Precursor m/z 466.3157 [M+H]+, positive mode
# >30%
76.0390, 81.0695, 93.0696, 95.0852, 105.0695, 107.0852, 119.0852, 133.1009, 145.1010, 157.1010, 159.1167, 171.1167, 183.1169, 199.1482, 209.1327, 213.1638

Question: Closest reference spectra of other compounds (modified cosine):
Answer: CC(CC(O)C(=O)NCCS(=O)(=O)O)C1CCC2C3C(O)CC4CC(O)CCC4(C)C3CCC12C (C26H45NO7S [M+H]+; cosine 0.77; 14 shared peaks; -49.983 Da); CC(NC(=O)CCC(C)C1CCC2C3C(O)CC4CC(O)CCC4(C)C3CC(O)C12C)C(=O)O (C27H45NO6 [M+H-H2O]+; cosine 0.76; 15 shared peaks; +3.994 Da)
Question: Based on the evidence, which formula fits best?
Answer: C26H43NO6
Question: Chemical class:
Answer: Bile acids, alcohols and derivatives
Question: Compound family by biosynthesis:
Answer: Terpenoids > Steroids > Cholane steroids
Question: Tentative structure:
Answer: C1(C(C)CCC(=O)NCC(=O)O)CCC2C3C(O)CC4CC(O)CCC4(C)C3CC(O)C12C
Question: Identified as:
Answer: Glycocholic acid
Question: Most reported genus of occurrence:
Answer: Homo
Question: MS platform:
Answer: Orbitrap ID-X
Question: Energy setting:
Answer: NCE 60
